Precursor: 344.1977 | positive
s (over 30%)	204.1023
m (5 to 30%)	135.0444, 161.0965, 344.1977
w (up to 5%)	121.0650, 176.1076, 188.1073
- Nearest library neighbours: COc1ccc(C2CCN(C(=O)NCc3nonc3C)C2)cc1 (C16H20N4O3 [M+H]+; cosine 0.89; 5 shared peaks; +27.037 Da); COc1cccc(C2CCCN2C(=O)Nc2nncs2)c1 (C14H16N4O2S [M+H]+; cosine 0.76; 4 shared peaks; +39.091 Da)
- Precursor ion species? [M+H]+
- Formulas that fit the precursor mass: C19H25N3O3 (+2.4 ppm), C17H27F2N3S (+3.1 ppm), C16H29N3O3S (-7.4 ppm); 39 CHNOPSFCl formulas within 10 ppm
- Determine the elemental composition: C19H25N3O3
- Propose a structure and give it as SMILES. COc1ccc(C2CCN(C(=O)Nc3c(C)noc3C(C)C)C2)cc1
- MS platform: Bruker timsTOF Pro 2
- Which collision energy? 20 eV
- CCS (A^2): 189.9
